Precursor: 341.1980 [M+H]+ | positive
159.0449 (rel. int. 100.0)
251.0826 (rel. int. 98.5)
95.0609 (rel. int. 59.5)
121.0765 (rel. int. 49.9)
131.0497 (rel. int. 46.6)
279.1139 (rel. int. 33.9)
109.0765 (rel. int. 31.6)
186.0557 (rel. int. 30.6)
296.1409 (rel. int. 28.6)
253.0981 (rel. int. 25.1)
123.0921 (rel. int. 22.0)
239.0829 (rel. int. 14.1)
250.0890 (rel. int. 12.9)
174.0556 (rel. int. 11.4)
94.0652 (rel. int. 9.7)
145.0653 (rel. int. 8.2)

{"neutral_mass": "340.1899", "formula": "C19H24N4O2", "fragments": "251.0826 C15H11N2O2+, 159.0449 C10H7O2+, 95.0609 C5H7N2+", "smiles": "Cc1[nH]ncc1CCCNC(=O)c1oc2ccccc2c1CN(C)C", "name": "3-[(dimethylamino)methyl]-N-[3-(5-methyl-1H-pyrazol-4-yl)propyl]-1-benzofuran-2-carboxamide", "instrument": "Bruker timsTOF Pro 2", "collision_energy": "40 eV", "ccs": "176.1"}
